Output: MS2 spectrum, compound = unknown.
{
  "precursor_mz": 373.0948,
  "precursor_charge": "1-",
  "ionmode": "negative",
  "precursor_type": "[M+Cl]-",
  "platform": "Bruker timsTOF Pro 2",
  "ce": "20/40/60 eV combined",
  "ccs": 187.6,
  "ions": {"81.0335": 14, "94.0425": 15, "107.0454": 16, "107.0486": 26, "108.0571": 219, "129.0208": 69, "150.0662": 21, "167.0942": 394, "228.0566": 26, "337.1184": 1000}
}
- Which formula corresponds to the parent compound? C14H19ClN6O2
- Compound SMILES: Cc1nn(CC(=O)NCC2CCC(c3ncn[nH]3)O2)c(C)c1Cl
